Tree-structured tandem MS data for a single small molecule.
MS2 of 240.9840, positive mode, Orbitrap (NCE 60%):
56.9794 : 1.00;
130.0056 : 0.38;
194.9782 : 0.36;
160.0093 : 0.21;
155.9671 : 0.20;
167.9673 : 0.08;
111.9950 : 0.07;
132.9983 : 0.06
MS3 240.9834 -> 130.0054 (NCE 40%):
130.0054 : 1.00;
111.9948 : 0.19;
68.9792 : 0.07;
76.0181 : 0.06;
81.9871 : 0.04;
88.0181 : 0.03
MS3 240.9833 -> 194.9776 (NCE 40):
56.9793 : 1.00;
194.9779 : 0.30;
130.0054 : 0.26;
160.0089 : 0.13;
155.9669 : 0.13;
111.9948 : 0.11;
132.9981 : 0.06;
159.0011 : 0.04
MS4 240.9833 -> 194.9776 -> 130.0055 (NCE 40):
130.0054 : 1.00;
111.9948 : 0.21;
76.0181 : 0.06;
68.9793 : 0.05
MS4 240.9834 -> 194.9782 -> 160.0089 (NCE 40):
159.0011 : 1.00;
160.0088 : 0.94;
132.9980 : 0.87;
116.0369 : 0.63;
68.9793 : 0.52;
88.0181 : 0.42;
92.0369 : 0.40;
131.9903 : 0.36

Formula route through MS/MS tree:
C9H6ClN2O2S+ -(CH2O2)-> C8H4ClN2S+ -(Cl)-> C8H4N2S+
Adduct	[M+H]+
Formula	C9H5ClN2O2S
Smiles	c1(-c2nc(C(=O)O)cs2)ncccc1Cl
